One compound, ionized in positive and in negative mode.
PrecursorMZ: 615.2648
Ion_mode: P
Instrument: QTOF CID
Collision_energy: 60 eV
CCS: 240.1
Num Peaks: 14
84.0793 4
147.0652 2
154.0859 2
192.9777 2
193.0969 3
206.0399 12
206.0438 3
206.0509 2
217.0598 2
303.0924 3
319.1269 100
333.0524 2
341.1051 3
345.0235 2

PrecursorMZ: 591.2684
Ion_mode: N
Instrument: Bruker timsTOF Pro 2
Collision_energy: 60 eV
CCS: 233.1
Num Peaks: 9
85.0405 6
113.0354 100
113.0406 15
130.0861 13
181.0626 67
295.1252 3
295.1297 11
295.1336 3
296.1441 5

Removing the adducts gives 296.1378 from 615.2648 as [2M+Na]+; 296.1378 from 591.2684 as [2M-H]-.
{"formula": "C14H20N2O5", "fragments": "from the [2M+Na]+ precursor, 319.1269 C14H20N2NaO5+; 84.0793 C5H10N+", "smiles": "CCCC(CNC(=O)C(C)NC(=O)c1ccco1)C(=O)O"}
